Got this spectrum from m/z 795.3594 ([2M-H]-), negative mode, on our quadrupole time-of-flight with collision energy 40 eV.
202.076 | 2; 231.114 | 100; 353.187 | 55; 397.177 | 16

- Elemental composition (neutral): C22H26N2O5
- Count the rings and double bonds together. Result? 11
- Suggested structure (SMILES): CCC1(c2ccc(NC(=O)C3(C(=O)O)CC4(CCC4)C3)cc2)CCC(=O)NC1=O
